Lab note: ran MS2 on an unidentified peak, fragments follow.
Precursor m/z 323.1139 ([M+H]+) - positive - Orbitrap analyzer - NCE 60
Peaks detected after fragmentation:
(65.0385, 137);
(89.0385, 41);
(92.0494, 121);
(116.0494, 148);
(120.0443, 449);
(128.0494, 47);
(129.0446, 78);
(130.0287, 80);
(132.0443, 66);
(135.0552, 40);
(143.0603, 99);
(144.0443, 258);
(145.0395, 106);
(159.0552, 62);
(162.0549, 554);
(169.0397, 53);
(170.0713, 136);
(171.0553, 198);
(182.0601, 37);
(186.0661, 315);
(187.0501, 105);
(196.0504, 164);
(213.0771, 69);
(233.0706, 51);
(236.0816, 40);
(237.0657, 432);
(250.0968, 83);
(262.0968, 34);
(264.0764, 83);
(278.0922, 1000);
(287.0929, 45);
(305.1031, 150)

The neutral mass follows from [M+H]+ as 323.1139 - 1.0073 = 322.1066 Da.
Formula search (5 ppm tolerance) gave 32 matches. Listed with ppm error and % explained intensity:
C17H14N4O3 +0.1 ppm, 99%
C11H15N8O2P +3.3 ppm, 77%
C10H11FN10O2 +4.9 ppm, 77%
C17H14N4O3 is favoured by the fragmentation data (+0.1 ppm; RDBE 13).
MS2 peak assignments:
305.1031 C17H13N4O2+, loss of water (H2O)
213.0771 C11H9N4O+, loss of C6H6O2
196.0504 C11H6N3O+, loss of C6H9NO2
186.0661 C10H8N3O+, loss of C7H7NO2
171.0553 C10H7N2O+, loss of C7H8N2O2
170.0713 C10H8N3+, loss of C7H7NO3
120.0443 C7H6NO+, loss of C10H9N3O2
92.0494 C6H6N+, loss of C11H9N3O3
65.0385 C5H5+, loss of C12H10N4O3
Interpreted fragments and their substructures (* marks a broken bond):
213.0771 *Nc1nccc(Nc2ccccc2C(*)=O)n1
196.0504 *C(=O)c1ccccc1Nc1ccnc(*)n1
186.0661 *c1ccnc(Nc2cccc(O)c2)n1
120.0443 *Nc1ccccc1C(*)=O
Verdict: 4-anilinopyrimidine 8c, formula C17H14N4O3, SMILES O=C(O)c1ccccc1Nc1ccnc(Nc2cccc(O)c2)n1.
